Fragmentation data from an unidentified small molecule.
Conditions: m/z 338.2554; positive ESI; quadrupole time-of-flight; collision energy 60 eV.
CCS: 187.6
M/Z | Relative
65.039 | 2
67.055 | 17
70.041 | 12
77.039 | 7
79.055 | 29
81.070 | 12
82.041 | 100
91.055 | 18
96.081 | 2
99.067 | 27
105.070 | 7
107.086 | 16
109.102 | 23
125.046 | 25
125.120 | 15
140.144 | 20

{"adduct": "[M+H]+", "formula": "C17H31N5O2", "smiles": "CN(CC1(O)CCCCCC1)C(=O)NCc1ncnn1C(C)(C)C"}
